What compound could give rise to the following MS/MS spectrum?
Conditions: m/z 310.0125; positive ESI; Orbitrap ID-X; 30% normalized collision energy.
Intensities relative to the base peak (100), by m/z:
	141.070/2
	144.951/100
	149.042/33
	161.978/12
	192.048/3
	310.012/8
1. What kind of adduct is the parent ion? [M+H-H2O]+
2. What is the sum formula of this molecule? C14H14ClNO2S2
3. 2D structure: s1c(Cl)ccc1C(=O)NCC1(O)CCCc2sccc21
